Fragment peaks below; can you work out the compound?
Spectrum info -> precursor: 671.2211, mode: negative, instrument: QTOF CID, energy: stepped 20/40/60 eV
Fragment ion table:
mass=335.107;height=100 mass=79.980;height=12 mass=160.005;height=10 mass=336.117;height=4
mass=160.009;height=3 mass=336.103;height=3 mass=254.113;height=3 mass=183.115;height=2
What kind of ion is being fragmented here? [2M-H]-. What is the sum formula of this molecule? C16H20N2O4S. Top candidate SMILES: CCc1ccc(CC)c(NC(=O)c2cc(S(N)(=O)=O)c(C)o2)c1.
